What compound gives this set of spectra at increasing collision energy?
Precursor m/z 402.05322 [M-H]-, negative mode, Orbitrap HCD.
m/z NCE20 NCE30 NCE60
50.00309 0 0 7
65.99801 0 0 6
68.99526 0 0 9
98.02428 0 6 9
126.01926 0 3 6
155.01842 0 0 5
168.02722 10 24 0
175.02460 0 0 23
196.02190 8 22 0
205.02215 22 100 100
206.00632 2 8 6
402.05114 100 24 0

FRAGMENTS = 175.02460 C7H4F3NO-; 168.02722 C5H5F3NO2-
FORMULA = C13H11F6N3O5
SMILES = CC(O)(CNC(=O)C(F)(F)F)C(=O)Nc1ccc([N+](=O)[O-])c(C(F)(F)F)c1
NAME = Topilutamide
